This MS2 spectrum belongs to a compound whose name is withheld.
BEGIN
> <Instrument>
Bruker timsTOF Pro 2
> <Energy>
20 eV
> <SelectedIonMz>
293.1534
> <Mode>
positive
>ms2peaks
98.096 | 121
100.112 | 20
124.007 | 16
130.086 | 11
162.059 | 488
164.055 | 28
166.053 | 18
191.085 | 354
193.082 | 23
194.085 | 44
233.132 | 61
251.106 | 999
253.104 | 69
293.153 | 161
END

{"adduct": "[M+H]+", "formula": "C12H24N2O4S", "smiles": "C(C)(C)N(CC(=O)OC)S(=O)(=O)N1CCCC(C)C1"}
